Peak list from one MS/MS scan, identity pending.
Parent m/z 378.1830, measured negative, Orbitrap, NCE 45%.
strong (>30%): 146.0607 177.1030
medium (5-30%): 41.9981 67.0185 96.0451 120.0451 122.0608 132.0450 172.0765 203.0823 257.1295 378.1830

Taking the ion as [M-H]-, the neutral mass is 378.1830 + 1.0073 = 379.1903 Da.
Got 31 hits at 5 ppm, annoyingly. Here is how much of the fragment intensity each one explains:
C15H25N9OS 0.0 ppm, 100%
C19H26FN3O4 -1.2 ppm, 100%
C22H25N3O3 +1.8 ppm, 100%
C17H26ClN7O +4.1 ppm, 100%
C16H26N7O2P +4.5 ppm, 100%
Rather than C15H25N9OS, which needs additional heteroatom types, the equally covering C22H25N3O3 is selected (+1.8 ppm, RDBE 12).
Which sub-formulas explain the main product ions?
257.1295 C15H17N2O2-, loss of C7H7NO
203.0823 C11H11N2O2-, loss of C11H13NO
177.1030 C10H13N2O-, loss of C12H11NO2
146.0607 C9H8NO-, loss of C13H16N2O2
120.0451 C7H6NO-, loss of C15H18N2O2
67.0185 C4H3O-, loss of C18H21N3O2
41.9981 CNO-, loss of C21H24N2O2; cyanate
Bond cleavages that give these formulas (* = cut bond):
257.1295 *CCCC(*)C(=O)Nc1ccc(CC(=O)N(C)C)cc1
203.0823 *C(=O)Nc1ccc(CC(=O)N(C)C)cc1
177.1030 *Nc1ccc(CC(=O)N(C)C)cc1
Solution: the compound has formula C22H25N3O3 and SMILES CN(C)C(=O)Cc1ccc(NC(=O)C2CCCN2C(=O)c2ccccc2)cc1.
